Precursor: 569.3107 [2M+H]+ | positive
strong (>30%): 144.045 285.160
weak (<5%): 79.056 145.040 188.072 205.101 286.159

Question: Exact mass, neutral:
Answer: 284.1525
Question: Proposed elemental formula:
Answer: C17H20N2O2
Question: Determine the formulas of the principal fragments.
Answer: 285.160 C17H21N2O2+; 144.045 C9H6NO+
Question: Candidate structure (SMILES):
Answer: c1cc2cc[nH]c2cc1C(=O)N1CCOC2CCCCC21
Question: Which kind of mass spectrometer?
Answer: Bruker timsTOF Pro 2
Question: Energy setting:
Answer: 40 eV
Question: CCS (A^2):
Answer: 236.6
